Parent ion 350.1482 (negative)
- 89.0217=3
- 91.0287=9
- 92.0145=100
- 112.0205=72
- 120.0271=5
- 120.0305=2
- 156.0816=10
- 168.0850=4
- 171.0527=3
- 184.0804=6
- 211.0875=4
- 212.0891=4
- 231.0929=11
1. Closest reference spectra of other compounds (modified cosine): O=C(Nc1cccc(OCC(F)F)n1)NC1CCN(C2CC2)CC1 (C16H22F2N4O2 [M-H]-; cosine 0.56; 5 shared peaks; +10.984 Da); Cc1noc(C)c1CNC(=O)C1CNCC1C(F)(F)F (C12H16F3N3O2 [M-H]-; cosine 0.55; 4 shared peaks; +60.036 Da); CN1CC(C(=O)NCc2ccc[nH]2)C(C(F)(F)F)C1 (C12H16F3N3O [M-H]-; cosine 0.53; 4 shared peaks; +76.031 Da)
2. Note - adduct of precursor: [M-H]-
3. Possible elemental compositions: C18H20F3N3O (-1.1 ppm), C14H26ClN3O5 (-1.8 ppm), C14H22N7O2P (-5.1 ppm); 51 CHNOPSFCl formulas within 10 ppm
4. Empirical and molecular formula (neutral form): C18H20F3N3O
5. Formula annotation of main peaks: 212.0891 C11H12F2NO-, 156.0816 C11H10N-, 120.0271 C4H4F2NO-
6. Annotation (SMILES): O=C(NCc1ccc[nH]1)C1CN(Cc2ccccc2)CC1C(F)(F)F
7. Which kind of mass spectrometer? Bruker timsTOF Pro 2
8. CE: 40 eV
9. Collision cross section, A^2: 178.3
